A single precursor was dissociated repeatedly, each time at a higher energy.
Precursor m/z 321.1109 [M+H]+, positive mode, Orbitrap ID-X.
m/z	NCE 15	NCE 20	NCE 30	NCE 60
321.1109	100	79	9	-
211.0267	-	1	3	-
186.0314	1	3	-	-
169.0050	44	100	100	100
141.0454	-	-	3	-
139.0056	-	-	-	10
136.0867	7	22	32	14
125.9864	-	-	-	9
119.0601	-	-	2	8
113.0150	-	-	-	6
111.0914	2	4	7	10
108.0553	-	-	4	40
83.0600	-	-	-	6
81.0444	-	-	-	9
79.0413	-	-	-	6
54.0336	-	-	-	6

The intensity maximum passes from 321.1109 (C15H18ClN4O2+) at low energy to 169.0050 (C8H6ClO2+) at high energy.
Peak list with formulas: 169.0050 C8H6ClO2+; 136.0867 C7H10N3+; 108.0553 C5H6N3+
Molecular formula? C15H17ClN4O2
Annotation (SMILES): CCn1ncc(C=NNC(=O)c2cc(Cl)ccc2OC)c1C
